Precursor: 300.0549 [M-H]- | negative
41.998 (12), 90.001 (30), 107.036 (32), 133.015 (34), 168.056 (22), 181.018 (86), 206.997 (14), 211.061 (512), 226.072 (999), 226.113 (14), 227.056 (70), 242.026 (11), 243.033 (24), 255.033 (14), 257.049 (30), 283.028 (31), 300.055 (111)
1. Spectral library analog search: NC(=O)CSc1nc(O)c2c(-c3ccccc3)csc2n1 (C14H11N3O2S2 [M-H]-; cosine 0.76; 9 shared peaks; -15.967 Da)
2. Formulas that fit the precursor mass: C9H16FNO7S (-3.2 ppm), C13H11N5O2S (-3.9 ppm), C11H10F3N5S (+4.2 ppm), C11H5F2N9 (-4.7 ppm), C14H17Cl2NO2 (-4.8 ppm); 23 CHNOPSFCl formulas within 5 ppm
3. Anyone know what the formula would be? C13H11N5O2S
4. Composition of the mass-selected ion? C13H10N5O2S-
5. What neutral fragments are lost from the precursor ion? H3N (ammonia) to 283.028
6. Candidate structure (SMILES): [nH]1ncc2c(=O)n(-c3ccccc3)c(SCC(N)=O)nc12
7. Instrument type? Orbitrap ID-X
8. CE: NCE 30
